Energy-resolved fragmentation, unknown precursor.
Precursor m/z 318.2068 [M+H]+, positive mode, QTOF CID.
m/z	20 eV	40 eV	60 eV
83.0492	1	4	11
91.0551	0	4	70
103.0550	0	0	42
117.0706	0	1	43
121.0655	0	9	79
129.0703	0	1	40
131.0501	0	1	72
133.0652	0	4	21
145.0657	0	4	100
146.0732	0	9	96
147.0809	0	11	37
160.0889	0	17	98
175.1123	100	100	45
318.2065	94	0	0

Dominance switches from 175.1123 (C12H15O+) to 145.0657 (C10H9O+) across the collision energy range.
Question: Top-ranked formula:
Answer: C19H27NO3
Question: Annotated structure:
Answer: COc1ccc2c(c1)CCCC2CNC(=O)CCC1CCOC1
